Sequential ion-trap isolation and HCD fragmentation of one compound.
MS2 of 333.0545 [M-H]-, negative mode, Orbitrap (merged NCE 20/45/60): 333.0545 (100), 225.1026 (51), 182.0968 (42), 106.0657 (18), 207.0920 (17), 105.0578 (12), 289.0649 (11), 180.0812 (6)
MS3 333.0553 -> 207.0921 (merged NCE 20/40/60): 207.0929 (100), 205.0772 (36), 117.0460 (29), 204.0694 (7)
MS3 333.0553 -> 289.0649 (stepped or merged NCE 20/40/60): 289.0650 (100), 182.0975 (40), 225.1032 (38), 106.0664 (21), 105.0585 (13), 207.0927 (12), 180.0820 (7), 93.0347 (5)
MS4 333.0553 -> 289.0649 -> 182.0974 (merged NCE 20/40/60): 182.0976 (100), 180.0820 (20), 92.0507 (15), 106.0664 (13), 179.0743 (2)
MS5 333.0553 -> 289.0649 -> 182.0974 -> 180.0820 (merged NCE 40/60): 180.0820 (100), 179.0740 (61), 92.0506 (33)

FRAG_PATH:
C15H13N2O5S- -(CO2)-> C14H13N2O3S-
- Neutral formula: C15H14N2O5S
- Can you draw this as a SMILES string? Cc1cc(NS(=O)(=O)c2ccc(C(N)=O)cc2)ccc1C(=O)O
